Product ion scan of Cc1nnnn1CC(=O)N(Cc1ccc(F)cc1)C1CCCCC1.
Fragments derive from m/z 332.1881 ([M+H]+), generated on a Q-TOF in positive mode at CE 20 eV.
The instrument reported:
109.0452	100 (C7H6F+)
304.1827	19
112.1124	15 (C7H14N+)
332.1889	13 (C17H23FN5O+)
195.0934	12
206.1345	12 (C13H17FN+)
222.1043	6
248.1451	6 (C15H19FNO+)
Collision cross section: 267.4
